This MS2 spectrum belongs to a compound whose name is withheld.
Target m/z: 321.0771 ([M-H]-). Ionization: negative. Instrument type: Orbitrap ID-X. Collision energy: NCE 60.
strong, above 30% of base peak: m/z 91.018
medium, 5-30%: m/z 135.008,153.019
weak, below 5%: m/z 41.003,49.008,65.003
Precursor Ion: C19H13O5-
Formula: C19H14O5
Rdbe: 13
Groups: ester, ketone, phenol, benzene ring
Smiles: O=C(COC(=O)c1ccc(O)cc1O)c1ccc2ccccc2c1
